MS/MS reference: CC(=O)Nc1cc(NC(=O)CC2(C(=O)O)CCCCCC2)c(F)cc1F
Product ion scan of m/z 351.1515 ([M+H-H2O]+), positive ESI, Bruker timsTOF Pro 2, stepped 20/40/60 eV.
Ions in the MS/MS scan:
productMz 95.0864 abundance 0.56 ion C7H11+; productMz 116.0316 abundance 0.17; productMz 125.0515 abundance 0.22 ion C6H6FN2+; productMz 145.0583 abundance 0.28 ion C6H7F2N2+; productMz 185.0526 abundance 0.18 ion C8H7F2N2O+; productMz 187.0690 abundance 0.37 ion C8H9F2N2O+; productMz 323.1507 abundance 0.15; productMz 323.1574 abundance 1.00 ion C17H21F2N2O2+
